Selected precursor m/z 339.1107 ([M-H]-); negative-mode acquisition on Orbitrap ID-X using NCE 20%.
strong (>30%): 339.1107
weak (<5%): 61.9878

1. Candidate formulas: C12H19F3N4O2S (-0.3 ppm), C11H21ClF4N2O3 (+0.9 ppm), C10H21F4N2O4P (+1.4 ppm), C13H23F2N2O2PS (-1.8 ppm), C15H24ClF2O2P (+2.7 ppm); 35 CHNOPSFCl formulas within 5 ppm
2. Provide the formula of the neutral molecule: C12H19F3N4O2S
